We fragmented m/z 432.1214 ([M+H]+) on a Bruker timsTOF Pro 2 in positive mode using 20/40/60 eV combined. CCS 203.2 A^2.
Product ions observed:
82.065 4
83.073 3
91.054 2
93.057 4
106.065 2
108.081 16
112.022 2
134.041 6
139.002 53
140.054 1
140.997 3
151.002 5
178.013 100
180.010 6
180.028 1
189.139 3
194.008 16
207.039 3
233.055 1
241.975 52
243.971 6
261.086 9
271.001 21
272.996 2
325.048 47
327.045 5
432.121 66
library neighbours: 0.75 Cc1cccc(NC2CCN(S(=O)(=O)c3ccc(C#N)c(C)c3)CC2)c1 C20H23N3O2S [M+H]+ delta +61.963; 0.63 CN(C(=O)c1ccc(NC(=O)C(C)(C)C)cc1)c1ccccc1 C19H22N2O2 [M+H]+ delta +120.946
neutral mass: 431.1137
formula: C21H22FN3O2S2
precursor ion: C21H23FN3O2S2+
fragments: 325.048 C14H14FN2O2S2+, 241.975 C9H5FNO2S2+, 178.013 C9H5FNS+
smiles: Cc1ccccc1NC1CCN(S(=O)(=O)c2csc(-c3ccc(F)cc3)n2)CC1
